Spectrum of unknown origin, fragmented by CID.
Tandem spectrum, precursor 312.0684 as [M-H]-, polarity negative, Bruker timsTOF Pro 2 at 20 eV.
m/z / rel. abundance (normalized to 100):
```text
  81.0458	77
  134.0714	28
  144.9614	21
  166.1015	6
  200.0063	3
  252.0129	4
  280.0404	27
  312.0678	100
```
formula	C14H17Cl2N3O
smiles	COCCC(NCc1cc[nH]n1)c1ccc(Cl)c(Cl)c1
